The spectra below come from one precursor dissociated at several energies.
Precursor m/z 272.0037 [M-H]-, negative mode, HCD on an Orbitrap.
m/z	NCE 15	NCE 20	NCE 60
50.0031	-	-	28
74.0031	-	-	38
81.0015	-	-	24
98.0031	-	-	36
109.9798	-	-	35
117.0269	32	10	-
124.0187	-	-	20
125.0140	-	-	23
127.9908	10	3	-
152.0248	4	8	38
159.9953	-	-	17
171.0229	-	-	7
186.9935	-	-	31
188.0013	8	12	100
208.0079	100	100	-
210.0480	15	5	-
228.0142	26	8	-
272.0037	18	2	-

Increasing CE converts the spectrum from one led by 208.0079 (C9H4ClFN3-) to one led by 188.0013 (C9H3ClN3-).
1. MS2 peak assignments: 228.0142 C9H5ClF2N3-, 208.0079 C9H4ClFN3-, 188.0013 C9H3ClN3-, 186.9935 C9H2ClN3-, 117.0269 C4H3F2N2-, 109.9798 C5HClN-, 74.0031 C5N-
2. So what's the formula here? C10H6ClF2N3O2
3. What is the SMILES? O=C(O)c1cnn(-c2ncccc2Cl)c1C(F)F
